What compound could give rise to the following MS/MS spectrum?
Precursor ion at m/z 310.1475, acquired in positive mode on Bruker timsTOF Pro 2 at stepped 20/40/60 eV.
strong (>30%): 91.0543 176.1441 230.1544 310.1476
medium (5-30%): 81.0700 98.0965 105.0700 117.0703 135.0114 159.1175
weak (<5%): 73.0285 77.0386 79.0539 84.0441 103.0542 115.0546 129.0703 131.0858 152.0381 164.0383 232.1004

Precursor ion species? [M+H]+
So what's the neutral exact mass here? 309.1399
PRECURSOR_FORMULA: C16H24NO3S+
Interpreted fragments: 230.1544 C15H20NO+, 176.1441 C12H18N+, 91.0543 C7H7+
Which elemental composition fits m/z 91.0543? C7H7+
If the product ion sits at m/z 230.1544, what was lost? CH4O2S
Top-ranked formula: C16H23NO3S
Unsaturation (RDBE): 6
What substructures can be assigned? amide, benzene ring, piperidine
Connectivity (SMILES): CC1(c2ccccc2)CCCN(C(=O)CCS(C)(=O)=O)C1
